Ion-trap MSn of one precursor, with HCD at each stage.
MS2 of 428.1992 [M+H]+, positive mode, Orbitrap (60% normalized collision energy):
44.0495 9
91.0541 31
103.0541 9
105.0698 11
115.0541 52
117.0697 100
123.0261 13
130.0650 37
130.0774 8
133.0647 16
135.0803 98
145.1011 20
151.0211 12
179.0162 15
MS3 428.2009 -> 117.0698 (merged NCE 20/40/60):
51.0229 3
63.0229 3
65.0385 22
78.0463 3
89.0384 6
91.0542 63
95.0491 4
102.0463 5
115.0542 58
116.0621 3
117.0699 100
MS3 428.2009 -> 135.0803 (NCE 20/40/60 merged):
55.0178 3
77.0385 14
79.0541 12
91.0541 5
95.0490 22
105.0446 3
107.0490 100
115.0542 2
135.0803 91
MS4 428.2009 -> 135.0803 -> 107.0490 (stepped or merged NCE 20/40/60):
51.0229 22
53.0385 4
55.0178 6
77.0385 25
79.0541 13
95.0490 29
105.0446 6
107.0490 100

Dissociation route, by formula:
C23H30N3O3S+ -(C14H21N3O3S)-> C9H9+
Formula	C23H29N3O3S
Smiles	c1(S(=O)(=O)N(C)C)cccc2c1CCN(C(=O)NCC1(Cc3ccccc3)CC1)C2
